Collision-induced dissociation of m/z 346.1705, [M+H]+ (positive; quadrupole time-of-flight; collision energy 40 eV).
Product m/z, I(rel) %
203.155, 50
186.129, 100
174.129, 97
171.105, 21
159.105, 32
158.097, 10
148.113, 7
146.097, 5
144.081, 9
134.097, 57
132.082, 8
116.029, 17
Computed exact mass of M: 345.1623. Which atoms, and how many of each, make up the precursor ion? C17H24N5OS+. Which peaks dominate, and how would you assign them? 203.155 C13H19N2+, 186.129 C13H16N+, 174.129 C12H16N+, 159.105 C11H13N+, 134.097 C9H12N+. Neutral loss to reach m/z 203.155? C4H5N3OS. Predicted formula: C17H23N5OS. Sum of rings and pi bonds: 9. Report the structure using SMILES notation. Cc1nnc(NC(=O)CN2CCCC2c2cccc(N(C)C)c2)s1.
